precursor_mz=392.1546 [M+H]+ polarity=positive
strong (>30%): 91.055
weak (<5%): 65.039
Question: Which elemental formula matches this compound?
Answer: C21H21N5OS
Question: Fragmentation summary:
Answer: 91.055 C7H7+
Question: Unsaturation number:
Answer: 14
Question: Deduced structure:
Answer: N#Cc1ccc(CSc2nnc(N3CCOCC3)n2Cc2ccccc2)cc1
Question: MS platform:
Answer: Bruker timsTOF Pro 2
Question: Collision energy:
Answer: 60 eV
Question: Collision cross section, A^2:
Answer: 193.3
